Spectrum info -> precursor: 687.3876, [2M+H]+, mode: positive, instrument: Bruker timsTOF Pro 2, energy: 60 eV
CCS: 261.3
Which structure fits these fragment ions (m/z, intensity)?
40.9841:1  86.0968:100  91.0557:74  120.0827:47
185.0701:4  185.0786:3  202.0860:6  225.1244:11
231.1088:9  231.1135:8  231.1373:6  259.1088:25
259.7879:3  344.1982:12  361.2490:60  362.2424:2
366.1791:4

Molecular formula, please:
C19H25N3O3
Predicted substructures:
amide, lactam, benzene ring, piperidine
Annotation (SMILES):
O=C(NCC(=O)N1CCCCC1)C1CC(=O)N(Cc2ccccc2)C1
